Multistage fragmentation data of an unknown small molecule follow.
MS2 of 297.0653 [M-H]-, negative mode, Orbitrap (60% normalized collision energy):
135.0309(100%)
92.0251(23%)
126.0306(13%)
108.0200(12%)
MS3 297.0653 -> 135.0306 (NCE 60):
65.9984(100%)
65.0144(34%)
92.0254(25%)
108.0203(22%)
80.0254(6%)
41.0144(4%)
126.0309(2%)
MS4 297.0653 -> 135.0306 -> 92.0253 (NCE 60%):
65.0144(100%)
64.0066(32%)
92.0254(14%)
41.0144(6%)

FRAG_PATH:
C11H13N4O4S- -(C6H10O3S)-> C5H3N4O- -(CHNO)-> C4H2N3-
formula: C11H14N4O4S
name: 5'-Methylthioinosine
smiles: n1cn(C2OC(CSC)C(O)C2O)c2[nH]cnc(=O)c12
